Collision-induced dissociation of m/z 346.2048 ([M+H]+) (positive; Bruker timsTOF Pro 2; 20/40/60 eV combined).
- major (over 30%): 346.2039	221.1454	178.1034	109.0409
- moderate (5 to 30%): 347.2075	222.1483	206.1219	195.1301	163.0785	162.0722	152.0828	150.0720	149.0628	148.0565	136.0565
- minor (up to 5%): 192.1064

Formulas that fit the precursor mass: C18H24FN5O (+3.0 ppm), C12H26F3N5O3 (-3.6 ppm), C14H30ClF2N3O2 (-5.6 ppm); 25 CHNOPSFCl formulas within 10 ppm. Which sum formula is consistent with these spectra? C18H24FN5O. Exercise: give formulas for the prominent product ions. 221.1454 C13H18FN2+, 178.1034 C11H13FN+, 109.0409 C5H5N2O+. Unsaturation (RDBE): 9. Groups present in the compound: amide, tertiary amine, aniline nitrogen, benzene ring, piperazine, pyrazole, aryl fluoride. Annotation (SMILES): Cc1[nH]ncc1C(=O)NC(C)c1cc(F)ccc1N1CCN(C)CC1.
